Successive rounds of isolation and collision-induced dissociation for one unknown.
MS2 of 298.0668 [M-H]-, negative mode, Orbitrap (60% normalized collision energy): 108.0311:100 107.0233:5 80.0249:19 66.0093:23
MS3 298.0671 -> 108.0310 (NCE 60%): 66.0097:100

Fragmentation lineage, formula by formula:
C10H7F3N7O- -(C7H5F3N2O)-> C3H2N5-
Question: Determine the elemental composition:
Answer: C10H8F3N7O
Question: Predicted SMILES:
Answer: FC(F)(F)Cn1ccc(Cc2nc(-c3ncn[nH]3)no2)n1
